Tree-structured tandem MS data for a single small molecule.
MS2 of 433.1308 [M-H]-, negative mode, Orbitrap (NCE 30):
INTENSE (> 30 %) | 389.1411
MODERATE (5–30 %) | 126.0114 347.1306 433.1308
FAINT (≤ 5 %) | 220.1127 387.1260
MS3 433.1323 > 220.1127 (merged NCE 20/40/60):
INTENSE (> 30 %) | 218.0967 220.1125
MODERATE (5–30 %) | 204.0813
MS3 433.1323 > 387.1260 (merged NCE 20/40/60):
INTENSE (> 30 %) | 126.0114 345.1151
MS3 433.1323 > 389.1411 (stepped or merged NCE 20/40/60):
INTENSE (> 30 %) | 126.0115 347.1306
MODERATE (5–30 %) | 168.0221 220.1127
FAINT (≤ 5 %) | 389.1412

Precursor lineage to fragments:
C25H22ClN2O3- -(C9H8ClNO3)-> C16H14N-
C25H22ClN2O3- -(CH2O2)-> C24H20ClN2O-
C25H22ClN2O3- -(CO2)-> C24H22ClN2O-
- Determine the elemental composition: C25H23ClN2O3
- Which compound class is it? Phenylquinolines
- Best-matching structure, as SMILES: CC(=O)N1c2ccc(-c3ccc(C(=O)O)cc3)cc2C(Nc2ccc(Cl)cc2)CC1C
